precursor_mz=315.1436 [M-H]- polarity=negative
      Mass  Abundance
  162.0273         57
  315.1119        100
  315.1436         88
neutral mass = 316.1511
candidate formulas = C12H16N10O (+0.1 ppm), C14H19F3N4O (-0.7 ppm), C9H22F2N6O2S (+5.0 ppm); 21 CHNOPSFCl formulas within 5 ppm
formula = C14H19F3N4O
smiles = CC(C)(C)NC(=O)C1CCN(c2cc(C(F)(F)F)ncn2)C1
name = N-tert-butyl-1-[6-(trifluoromethyl)pyrimidin-4-yl]pyrrolidine-3-carboxamide
instrument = Orbitrap ID-X
collision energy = NCE 20
